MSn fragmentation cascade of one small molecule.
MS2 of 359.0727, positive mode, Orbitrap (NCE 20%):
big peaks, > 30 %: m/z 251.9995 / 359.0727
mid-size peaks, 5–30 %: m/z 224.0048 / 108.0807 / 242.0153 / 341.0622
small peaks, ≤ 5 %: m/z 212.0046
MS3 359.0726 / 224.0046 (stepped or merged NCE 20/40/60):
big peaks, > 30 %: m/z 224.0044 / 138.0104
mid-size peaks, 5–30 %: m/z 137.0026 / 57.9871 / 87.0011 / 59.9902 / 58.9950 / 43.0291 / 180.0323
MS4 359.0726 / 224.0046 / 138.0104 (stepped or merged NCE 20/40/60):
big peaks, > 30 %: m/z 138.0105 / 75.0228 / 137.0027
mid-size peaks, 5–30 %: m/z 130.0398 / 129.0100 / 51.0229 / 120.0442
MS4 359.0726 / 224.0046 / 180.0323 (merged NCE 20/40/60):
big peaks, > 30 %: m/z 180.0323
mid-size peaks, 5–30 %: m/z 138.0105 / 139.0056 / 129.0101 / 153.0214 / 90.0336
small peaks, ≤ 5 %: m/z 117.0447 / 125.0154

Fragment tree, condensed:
C17H16ClN4OS+, minus C8H9NO gives C9H7ClN3S+, minus CS gives C8H7ClN3+
In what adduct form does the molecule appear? [M+H]+. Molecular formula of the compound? C17H15ClN4OS. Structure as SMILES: c1(Cl)ccc(-c2nc(SCC(=O)Nc3ccccc3C)n[nH]2)cc1.
